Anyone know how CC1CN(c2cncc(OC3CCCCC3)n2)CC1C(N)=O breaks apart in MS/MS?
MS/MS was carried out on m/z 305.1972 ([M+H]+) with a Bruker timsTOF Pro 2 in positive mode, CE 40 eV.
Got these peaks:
83.050|40
96.056|37
127.087|35
150.103|193
160.088|48
163.076|51
178.098|770
188.082|44
195.125|62
206.093|810
223.120|1000
Collision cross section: 180.7
